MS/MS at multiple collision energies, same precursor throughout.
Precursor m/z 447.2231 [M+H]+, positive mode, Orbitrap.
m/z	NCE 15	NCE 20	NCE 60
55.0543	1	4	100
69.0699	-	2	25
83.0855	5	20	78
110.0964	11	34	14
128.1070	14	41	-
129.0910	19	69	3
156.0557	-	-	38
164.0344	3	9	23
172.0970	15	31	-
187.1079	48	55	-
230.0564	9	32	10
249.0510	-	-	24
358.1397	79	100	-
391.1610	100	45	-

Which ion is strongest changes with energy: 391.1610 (C18H23N4O6+) at the low end, 55.0543 (C4H7+) at the high end.
fragments: 391.1610 C18H23N4O6+; 358.1397 C18H20N3O5+; 230.0564 C11H8N3O3+; 187.1079 C8H15N2O3+; 172.0970 C8H14NO3+; 156.0557 C9H6N3+; 129.0910 C7H13O2+; 128.1070 C7H14NO+
formula: C22H30N4O6
class: Benzene and substituted derivatives / Phenylcarbamic acid esters
smiles: CC(C)(C)OC(=O)Nc1ccc(-c2cc(C(=O)NCCCCCCC(=O)NO)no2)cc1
